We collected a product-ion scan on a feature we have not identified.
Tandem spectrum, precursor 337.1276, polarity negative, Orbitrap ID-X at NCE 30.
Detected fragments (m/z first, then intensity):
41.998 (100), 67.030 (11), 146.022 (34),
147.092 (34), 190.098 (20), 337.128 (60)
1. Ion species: [M-H]-
2. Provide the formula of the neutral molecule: C16H17F3N4O
3. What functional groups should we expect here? amide, pyridine, piperidine, imidazole, trifluoromethyl
4. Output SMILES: c1cnc(CC2CCN(C(=O)c3ncccc3C(F)(F)F)CC2)[nH]1
